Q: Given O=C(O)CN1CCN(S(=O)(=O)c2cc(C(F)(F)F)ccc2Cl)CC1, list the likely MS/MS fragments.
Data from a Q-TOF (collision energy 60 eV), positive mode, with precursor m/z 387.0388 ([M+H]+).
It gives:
peak_mz, rel. int., Annotation
68.050, 2.6, C4H6N+
70.065, 10.4, C4H8N+
74.061, 20.5, C3H8NO+
82.066, 2.7, C5H8N+
83.061, 16.5, C4H7N2+
84.069, 7.1, C4H8N2+
97.076, 14.9, C5H9N2+
98.084, 7.1, C5H10N2+
99.092, 100.0, C5H11N2+
102.056, 19.5, C4H8NO2+
178.988, 6.9, 
